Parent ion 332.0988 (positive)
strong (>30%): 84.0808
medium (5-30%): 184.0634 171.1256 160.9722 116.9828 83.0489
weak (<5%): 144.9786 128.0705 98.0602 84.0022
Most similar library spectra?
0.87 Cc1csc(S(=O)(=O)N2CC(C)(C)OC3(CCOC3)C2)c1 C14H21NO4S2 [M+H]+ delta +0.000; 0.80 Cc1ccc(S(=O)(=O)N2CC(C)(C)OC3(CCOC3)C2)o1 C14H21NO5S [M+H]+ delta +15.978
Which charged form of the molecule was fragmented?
[M+H]+
Anyone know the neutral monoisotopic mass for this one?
331.0912
Which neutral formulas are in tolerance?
C14H21NO4S2 (+1.0 ppm), C15H17N5S2 (-3.1 ppm), C9H19FN3O7P (-8.9 ppm), C7H13ClF3N9O (+9.5 ppm); 64 CHNOPSFCl formulas within 10 ppm
Which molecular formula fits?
C14H21NO4S2
Fragment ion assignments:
171.1256 C9H17NO2+; 84.0808 C5H10N+; 83.0489 C5H7O+
Propose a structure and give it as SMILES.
Cc1ccsc1S(=O)(=O)N1CC(C)(C)OC2(CCOC2)C1
Which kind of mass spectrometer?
Bruker timsTOF Pro 2
Collision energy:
40 eV
Collision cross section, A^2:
172.0
